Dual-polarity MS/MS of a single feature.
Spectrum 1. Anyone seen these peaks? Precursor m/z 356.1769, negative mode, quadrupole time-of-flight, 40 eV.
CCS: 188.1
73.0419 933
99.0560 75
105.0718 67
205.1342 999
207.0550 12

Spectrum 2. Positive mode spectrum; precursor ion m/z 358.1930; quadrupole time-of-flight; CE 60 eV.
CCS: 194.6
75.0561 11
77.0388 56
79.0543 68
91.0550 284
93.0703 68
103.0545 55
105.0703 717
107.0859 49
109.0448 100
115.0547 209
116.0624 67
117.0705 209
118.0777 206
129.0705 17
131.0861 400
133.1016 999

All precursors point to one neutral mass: 357.1842 from 356.1769 as [M-H]-; 357.1857 from 358.1930 as [M+H]+.
Q: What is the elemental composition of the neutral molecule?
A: C20H24FN3O2
Q: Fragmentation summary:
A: from the [M-H]- precursor, 205.1342 C12H17N2O-; 99.0560 C4H7N2O-; 73.0419 C2H5N2O-
Q: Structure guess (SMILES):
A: Cc1ccc(C)c(C(C)NC(=O)CNC(=O)NCc2ccc(F)cc2)c1
